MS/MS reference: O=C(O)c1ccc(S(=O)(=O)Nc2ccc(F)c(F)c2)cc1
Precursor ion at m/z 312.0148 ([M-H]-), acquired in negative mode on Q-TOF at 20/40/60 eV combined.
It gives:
87.012 10
93.035 9 C6H5O-
127.024 7
128.032 19 C6H4F2N-
202.047 23
204.063 48
248.053 14
312.015 100 C13H8F2NO4S-
Ion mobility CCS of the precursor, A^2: 163.0
